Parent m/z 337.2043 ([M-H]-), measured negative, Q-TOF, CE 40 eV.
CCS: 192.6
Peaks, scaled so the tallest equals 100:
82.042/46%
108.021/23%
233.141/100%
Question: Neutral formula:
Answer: C20H26N4O
Question: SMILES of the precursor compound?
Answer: O=C(Nc1ccnn1CCc1ccccc1)C1CC1C1CCNCC1
Question: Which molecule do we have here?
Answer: (1R,2S)-N-[1-(2-phenylethyl)-1H-pyrazol-5-yl]-2-(piperidin-4-yl)cyclopropane-1-carboxamide
